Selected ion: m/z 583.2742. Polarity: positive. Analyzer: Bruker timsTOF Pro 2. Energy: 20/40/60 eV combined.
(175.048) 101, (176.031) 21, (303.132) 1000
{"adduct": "[2M+Na]+", "formula": "C14H20N2O4", "fragments": "303.132 C14H20N2NaO4+; 175.048 C7H8N2NaO2+", "smiles": "COc1ccnc(C(=O)NC(C)(CC(=O)O)C(C)C)c1"}
